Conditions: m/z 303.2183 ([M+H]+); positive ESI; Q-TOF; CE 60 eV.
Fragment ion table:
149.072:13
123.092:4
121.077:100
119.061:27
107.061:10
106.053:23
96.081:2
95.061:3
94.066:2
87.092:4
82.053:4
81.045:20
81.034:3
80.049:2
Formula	C17H26N4O
Name	1-cyclopentyl-4-{5H,6H,7H,8H-imidazo[1,2-a]pyridine-5-carbonyl}piperazine
Smiles	C1Cc2nccn2C(C(=O)N2CCN(C3CCCC3)CC2)C1
